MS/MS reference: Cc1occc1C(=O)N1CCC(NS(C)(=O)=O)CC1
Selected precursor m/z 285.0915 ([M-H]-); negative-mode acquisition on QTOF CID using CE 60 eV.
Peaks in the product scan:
# MAJOR, >30%
63.9635 [O2S-] / 78.9733 [HNO2S-] / 93.9971 [CH4NO2S-]
# MODERATE, 5-30%
77.9673 [NO2S-] / 78.9858 [CH3O2S-] / 104.9896 [C2H3NO2S-] / 120.0127 [C3H6NO2S-] / 152.0704 [C8H10NO2-] / 177.0719 [C6H13N2O2S-]
# MINOR, <5%
81.0361 [C5H5O-] / 93.0020 [C2H5O2S-] / 177.0671 [C9H9N2O2-]
Collision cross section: 169.8
